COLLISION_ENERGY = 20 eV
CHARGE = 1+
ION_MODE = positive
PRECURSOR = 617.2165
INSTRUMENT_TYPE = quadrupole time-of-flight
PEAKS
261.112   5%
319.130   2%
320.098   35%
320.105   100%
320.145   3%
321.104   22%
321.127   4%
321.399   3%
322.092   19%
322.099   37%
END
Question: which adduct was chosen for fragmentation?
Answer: [2M+Na]+
Question: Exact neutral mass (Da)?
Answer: 297.1132
Question: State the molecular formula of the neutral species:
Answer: C15H20ClNO3
Question: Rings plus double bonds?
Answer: 6
